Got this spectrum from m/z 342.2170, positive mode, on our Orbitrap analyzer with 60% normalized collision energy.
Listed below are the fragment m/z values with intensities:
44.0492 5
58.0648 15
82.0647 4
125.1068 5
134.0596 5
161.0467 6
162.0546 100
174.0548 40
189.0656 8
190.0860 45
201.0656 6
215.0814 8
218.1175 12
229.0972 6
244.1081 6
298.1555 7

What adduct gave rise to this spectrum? [M+H]+. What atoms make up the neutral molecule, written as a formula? C20H27N3O2. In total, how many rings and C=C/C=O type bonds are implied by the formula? 9. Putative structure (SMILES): CCOc1cc2nccc(N3CC4CN(C)CC4C3)c2cc1OCC.
